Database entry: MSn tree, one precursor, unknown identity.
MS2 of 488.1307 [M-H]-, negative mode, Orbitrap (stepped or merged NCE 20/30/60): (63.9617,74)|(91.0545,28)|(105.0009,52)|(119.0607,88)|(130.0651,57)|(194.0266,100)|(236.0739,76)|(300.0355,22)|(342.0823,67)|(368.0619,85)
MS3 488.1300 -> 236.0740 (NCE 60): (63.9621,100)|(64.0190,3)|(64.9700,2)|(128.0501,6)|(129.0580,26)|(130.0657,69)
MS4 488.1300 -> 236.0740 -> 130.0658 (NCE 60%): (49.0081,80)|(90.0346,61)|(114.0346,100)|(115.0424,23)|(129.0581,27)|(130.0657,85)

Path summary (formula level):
C23H26N3O5S2- -(C11H12N2O3S)-> C12H14NO2S-
Empirical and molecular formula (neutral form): C23H27N3O5S2
Suggested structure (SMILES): CCCS(=O)(=O)c1c(S(=O)(=O)CCC)c2c(C)cccn2c1C(=O)NN=Cc1ccccc1
